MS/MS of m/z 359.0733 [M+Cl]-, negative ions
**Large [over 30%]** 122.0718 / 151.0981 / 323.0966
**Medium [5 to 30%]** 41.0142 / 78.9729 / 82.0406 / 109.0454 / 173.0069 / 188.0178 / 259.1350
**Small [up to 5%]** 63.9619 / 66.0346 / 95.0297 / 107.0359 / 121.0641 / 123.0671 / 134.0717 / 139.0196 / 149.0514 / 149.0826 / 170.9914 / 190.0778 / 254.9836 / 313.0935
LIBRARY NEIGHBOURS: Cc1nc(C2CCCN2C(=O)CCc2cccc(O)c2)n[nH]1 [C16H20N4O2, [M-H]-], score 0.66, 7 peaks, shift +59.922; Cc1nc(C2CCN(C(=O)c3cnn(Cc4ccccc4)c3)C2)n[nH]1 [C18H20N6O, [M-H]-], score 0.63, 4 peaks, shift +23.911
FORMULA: C14H17FN4O2S
FRAGMENTS: 323.0966 C14H16FN4O2S-; 151.0981 C7H11N4-; 134.0717 C7H8N3-; 122.0718 C6H8N3-; 121.0641 C6H7N3-; 109.0454 C7H6F-; 82.0406 C3H4N3-; 78.9729 HNO2S-
NAME: 3-{1-[(3-FLUOROPHENYL)METHANESULFONYL]PYRROLIDIN-2-YL}-5-METHYL-4H-1,2,4-TRIAZOLE
SMILES: Cc1nc(C2CCCN2S(=O)(=O)Cc2cccc(F)c2)n[nH]1
INSTRUMENT: Orbitrap ID-X, MSn scans merged into one pseudo-MS2
COLLISION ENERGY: stepped or merged NCE 15/20/40/60
